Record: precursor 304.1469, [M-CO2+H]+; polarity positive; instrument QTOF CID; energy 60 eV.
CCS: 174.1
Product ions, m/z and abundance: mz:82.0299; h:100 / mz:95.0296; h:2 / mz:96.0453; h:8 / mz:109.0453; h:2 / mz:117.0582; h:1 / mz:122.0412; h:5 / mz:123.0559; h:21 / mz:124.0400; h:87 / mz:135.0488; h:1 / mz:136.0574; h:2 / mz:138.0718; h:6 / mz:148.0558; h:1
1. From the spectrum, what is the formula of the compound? C17H21N3O3S
2. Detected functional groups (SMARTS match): amide; benzene ring; thiazole
3. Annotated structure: C(N)(=O)C(CNC(=O)c1scnc1C)Cc1ccc(OCC)cc1
